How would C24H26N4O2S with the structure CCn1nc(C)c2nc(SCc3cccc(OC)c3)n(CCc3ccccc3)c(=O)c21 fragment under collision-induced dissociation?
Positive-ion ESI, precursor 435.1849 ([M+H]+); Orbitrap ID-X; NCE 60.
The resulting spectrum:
121.0643[100] C8H9O+; 91.0538[23] C7H7+; 105.0695[6] C8H9+; 95.0487[5] C6H7O+; 182.0253[3]; 105.0443[3]; 210.0570[2]; 65.0382[2] C5H5+
